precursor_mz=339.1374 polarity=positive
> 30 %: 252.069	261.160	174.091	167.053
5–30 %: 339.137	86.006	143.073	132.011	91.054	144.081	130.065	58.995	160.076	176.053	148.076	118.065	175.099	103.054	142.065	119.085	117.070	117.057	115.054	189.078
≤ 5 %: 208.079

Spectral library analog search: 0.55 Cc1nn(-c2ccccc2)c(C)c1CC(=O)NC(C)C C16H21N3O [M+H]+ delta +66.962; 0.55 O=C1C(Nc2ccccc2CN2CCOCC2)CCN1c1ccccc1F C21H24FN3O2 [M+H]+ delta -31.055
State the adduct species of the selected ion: [M+H]+
Molecular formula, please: C16H22N2O4S
Can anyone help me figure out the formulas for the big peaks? 261.160 C15H21N2O2+, 252.069 C12H14NO3S+, 174.091 C11H12NO+, 167.053 C9H11OS+, 143.073 C10H9N+, 132.011 C4H6NO2S+, 91.054 C7H7+, 86.006 C3H4NS+
Class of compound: Carboxylic acids and derivatives / Amino acids, peptides, and analogues
Tentative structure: COc1ccc(C2NC(C(=O)O)CS2)cc1CN1CCOCC1
Instrument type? Orbitrap ID-X, MSn scans merged into one pseudo-MS2
CE: merged NCE 20/30/40/60
